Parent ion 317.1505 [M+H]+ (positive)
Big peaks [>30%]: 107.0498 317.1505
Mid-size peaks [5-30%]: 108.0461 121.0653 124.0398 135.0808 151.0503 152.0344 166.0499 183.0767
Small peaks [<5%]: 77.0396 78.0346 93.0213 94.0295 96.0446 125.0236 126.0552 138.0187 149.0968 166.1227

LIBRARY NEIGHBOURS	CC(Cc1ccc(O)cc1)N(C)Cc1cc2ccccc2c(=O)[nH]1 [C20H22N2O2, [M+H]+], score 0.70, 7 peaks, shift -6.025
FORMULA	C17H20N2O4
PRECURSOR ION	C17H21N2O4+
FRAGMENTS	183.0767 C8H11N2O3+; 135.0808 C9H11O+; 107.0498 C7H7O+
SMILES	C(C)(Cc1ccc(O)cc1)N(C)C(=O)c1c[nH]c(=O)cc1OC
INSTRUMENT	Bruker timsTOF Pro 2
COLLISION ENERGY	20/40/60 eV combined
CCS	173.4
